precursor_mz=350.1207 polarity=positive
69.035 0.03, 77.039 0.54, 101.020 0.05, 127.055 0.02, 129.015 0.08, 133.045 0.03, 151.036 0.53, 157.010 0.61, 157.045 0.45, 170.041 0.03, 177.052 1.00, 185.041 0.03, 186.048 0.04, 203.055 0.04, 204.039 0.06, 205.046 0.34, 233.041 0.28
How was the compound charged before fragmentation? [M+H]+. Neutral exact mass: 349.1126. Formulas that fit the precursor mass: C18H17F2NO4 (+2.5 ppm), C10H16FN7O6 (-3.4 ppm), C14H22ClFN3O2P (+3.4 ppm), C12H19F4NO6 (-4.1 ppm), C10H22ClF2N5O2S (-4.7 ppm); 83 CHNOPSFCl formulas within 10 ppm. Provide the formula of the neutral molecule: C18H17F2NO4. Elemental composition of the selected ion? C18H18F2NO4+. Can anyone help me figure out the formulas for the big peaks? 233.041 C13H7F2O2+, 205.046 C12H7F2O+, 204.039 C12H6F2O+, 203.055 C12H7F2N+, 177.052 C11H7F2+, 157.010 C7H3F2O2+, 129.015 C6H3F2O+, 101.020 C5H3F2+. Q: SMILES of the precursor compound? CN(C(=O)c1cc(F)c(Oc2ccccc2)c(F)c1)C1COCC1O. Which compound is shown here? rac-3,5-difluoro-N-[(3R,4S)-4-hydroxyoxolan-3-yl]-N-methyl-4-phenoxybenzamide. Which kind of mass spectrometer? Bruker timsTOF Pro 2. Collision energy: 60 eV. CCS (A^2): 184.1.
